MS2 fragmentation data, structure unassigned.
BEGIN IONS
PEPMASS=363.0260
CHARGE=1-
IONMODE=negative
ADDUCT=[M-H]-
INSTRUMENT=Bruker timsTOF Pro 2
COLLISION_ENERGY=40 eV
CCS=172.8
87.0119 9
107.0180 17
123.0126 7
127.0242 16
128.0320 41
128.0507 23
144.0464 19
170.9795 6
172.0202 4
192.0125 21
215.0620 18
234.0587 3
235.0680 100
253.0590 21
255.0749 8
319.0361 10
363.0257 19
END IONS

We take [M-H]-, so the intact neutral weighs 363.0260 + 1.0073 = 364.0333 Da.
Neutral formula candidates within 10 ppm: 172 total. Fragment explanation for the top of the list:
C16H10F2N2O4S +0.9 ppm, 100%
C9H10F2N8O2S2 -0.9 ppm, 100%
C14H12F4N2OS2 +1.5 ppm, 97%
C12H15ClFN4O2PS +1.9 ppm, 100%
C10H12N4O9S +2.1 ppm, 100%
Fragment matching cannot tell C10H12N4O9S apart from C16H10F2N2O4S; the correct formula is C16H10F2N2O4S (+0.9 ppm, RDBE 12).
Proposed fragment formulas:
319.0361 C15H9F2N2O2S-, loss of carbon dioxide (CO2)
192.0125 C9H6NO2S-, loss of C7H3F2NO2
170.9795 C6H2FNO2S-, loss of C10H7FNO2
128.0507 C9H6N-, loss of C7H3F2NO4S
128.0320 C6H4F2N-, loss of C10H5NO4S
Here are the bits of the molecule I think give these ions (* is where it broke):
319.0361 *c1cc(NS(=O)(=O)c2cccc3ncccc23)c(F)cc1F
192.0125 *S(=O)(=O)c1cccc2ncccc12
128.0507 *c1cccc2ncccc12
128.0320 *Nc1cc(*)c(F)cc1F
Match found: C16H10F2N2O4S / O=C(O)c1cc(NS(=O)(=O)c2cccc3ncccc23)c(F)cc1F
